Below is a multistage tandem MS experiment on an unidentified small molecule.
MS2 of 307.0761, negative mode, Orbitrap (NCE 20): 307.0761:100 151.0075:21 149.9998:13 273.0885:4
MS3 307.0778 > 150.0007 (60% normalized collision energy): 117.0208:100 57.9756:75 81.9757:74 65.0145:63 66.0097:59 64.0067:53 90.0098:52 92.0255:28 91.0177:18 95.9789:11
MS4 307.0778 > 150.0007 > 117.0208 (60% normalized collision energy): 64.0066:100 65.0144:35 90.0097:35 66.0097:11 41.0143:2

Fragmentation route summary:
C15H11N6S- -(C10H9N2)-> C5H2N4S- -(HS)-> C5HN4-
What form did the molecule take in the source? [M-H]-. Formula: C15H12N6S. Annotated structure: Cc1nc2ccccc2nc1CSc1ncnc2nc[nH]c12.
